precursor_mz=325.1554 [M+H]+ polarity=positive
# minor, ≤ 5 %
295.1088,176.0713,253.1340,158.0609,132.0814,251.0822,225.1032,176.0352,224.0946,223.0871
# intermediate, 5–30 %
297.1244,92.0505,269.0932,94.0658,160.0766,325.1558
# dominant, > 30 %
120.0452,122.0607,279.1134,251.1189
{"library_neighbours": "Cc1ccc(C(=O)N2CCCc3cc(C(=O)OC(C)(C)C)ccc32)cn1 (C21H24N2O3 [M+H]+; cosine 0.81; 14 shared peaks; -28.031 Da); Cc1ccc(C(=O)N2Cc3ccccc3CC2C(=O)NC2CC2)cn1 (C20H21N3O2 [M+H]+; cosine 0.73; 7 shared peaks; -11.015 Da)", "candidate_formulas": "C12H26ClN4O2P (-0.2 ppm), C19H20N2O3 (+2.3 ppm), C16H24N2O3S (-8.1 ppm), C12H25FN4OS2 (+8.5 ppm); 42 CHNOPSFCl formulas within 10 ppm", "formula": "C19H20N2O3", "groups": "ester, amide, benzene ring, pyridine", "smiles": "CCOC(=O)c1ccc2c(c1)CCCN2C(=O)c1ccc(C)nc1", "instrument": "Bruker timsTOF Pro 2", "collision_energy": "40 eV", "ccs": "184.7"}
